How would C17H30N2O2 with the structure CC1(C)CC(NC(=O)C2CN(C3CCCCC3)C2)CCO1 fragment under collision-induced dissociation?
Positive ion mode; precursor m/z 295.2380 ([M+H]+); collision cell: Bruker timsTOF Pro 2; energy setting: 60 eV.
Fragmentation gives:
x=67.0550 y=227
x=69.0705 y=273
x=72.0452 y=357
x=74.0608 y=366
x=83.0861 y=999
x=95.0861 y=812
x=98.0605 y=159
x=112.1126 y=343
Collision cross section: 185.0
